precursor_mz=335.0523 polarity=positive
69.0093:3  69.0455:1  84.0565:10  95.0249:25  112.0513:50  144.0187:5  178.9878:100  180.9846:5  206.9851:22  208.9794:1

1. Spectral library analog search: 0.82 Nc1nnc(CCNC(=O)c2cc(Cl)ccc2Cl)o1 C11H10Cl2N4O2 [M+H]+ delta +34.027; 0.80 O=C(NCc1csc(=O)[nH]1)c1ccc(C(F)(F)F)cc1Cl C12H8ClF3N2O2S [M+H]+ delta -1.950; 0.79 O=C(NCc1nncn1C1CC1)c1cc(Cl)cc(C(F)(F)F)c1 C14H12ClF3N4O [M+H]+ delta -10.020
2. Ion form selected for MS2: [M+H]+
3. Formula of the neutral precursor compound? C12H10ClF3N4O2
4. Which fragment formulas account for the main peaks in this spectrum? 178.9878 C7H3ClF3+, 84.0565 C3H6N3+
5. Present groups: amide, benzene ring, trifluoromethyl, aryl chloride
6. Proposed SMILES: Nc1nnc(CCNC(=O)c2cc(Cl)cc(C(F)(F)F)c2)o1
7. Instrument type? Bruker timsTOF Pro 2
8. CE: 60 eV
9. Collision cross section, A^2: 176.4
